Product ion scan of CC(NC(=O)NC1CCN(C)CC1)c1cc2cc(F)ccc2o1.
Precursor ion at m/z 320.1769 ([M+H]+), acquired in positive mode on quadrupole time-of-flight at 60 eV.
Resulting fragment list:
strong (>30%): 98.0970 [C6H12N+] 109.0452 [C7H6F+] 115.0546 [C9H7+] 133.0452 [C9H6F+] 135.0608 [C9H8F+] 163.0557 [C10H8FO+]
medium (5-30%): 70.0659 [C4H8N+] 141.1024 [C7H13N2O+] 145.0451 [C10H6F+]
weak (<5%): 96.0813 [C6H10N+] 125.0383 [C10H5+] 162.0480
